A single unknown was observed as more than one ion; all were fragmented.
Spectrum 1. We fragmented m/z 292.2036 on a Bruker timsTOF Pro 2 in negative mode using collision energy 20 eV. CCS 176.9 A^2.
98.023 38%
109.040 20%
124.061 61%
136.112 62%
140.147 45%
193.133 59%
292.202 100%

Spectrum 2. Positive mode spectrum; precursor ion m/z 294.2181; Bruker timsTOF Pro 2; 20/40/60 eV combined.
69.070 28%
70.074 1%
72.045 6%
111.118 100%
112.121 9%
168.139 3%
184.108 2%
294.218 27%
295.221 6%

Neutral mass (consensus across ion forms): 293.2109 from 292.2036 as [M-H]-, 293.2108 from 294.2181 as [M+H]+
Determine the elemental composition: C16H27N3O2. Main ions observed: from the [M+H]+ precursor, 111.118 C8H15+; 69.070 C5H9+. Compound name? 1-(1-cyclohexylethyl)-3-(3-ethyl-5-methyl-1,2-oxazol-4-yl)-1-methylurea. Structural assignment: o1nc(CC)c(NC(=O)N(C)C(C)C2CCCCC2)c1C.
